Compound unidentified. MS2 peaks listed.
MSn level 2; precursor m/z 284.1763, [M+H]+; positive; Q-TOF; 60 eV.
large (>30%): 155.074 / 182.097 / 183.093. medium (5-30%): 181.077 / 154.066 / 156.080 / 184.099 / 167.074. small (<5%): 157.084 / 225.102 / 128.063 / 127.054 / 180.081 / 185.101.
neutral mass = 283.1685
precursor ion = C17H22N3O+
fragments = 183.093 C12H11N2+; 182.097 C13H12N+; 181.077 C12H9N2+; 167.074 C12H9N+; 155.074 C11H9N+; 154.066 C11H8N+
formula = C17H21N3O
rdbe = 9
groups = urea, benzene ring, pyridine
smiles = CC(C)NC(=O)NC(C)c1ccc(-c2ccncc2)cc1
